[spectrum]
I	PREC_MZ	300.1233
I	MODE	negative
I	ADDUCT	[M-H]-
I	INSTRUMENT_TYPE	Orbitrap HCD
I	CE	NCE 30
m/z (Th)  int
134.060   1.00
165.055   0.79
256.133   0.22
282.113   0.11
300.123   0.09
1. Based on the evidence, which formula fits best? C17H19NO4
2. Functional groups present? carboxylic acid; amide; ketone; benzene ring
3. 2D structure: c1c(NC(=O)C2C3CCC(C3)C2C(=O)O)cccc1C(C)=O
